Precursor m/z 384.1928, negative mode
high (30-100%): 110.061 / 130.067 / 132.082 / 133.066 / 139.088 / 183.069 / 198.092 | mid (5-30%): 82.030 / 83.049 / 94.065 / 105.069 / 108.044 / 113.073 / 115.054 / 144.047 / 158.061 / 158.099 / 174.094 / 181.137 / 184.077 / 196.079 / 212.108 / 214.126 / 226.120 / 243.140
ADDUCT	[M-H]-
NEUTRAL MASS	385.2002
FORMULA	C21H27N3O4
FRAGMENTS	139.088 C7H11N2O-, 133.066 C9H9O-, 132.082 C9H10N-, 130.067 C9H8N-, 110.061 C6H8NO-
SMILES	O=C(O)c1cccc2c1CCN(C(=O)C1CCCN(C(=O)N3CCCC3)C1)C2
NAME	2-[1-(pyrrolidine-1-carbonyl)piperidine-3-carbonyl]-1,2,3,4-tetrahydroisoquinoline-5-carboxylic acid
INSTRUMENT	Bruker timsTOF Pro 2
COLLISION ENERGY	60 eV
CCS	216.3
